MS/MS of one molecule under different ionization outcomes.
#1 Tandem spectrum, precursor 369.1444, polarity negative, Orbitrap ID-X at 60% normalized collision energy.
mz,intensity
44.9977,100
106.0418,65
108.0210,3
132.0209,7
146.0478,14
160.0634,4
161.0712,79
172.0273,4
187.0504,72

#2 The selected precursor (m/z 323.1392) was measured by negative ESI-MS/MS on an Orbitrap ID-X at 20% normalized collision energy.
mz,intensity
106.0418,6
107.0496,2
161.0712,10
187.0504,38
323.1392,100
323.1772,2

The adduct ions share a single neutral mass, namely 324.1462 from 369.1444 as [M+HCOO]-, 324.1465 from 323.1392 as [M-H]-.
1. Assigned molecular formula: C19H20N2O3
2. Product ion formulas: from the [M+HCOO]- precursor, 187.0504 C10H7N2O2-; 161.0712 C9H9N2O-; 146.0478 C8H6N2O-; 132.0209 C8H4O2-; 106.0418 C7H6O-
3. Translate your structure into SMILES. c1cc(OCC)ccc1CC(=O)Nc1ccc2c(c1)CC(=O)N2C
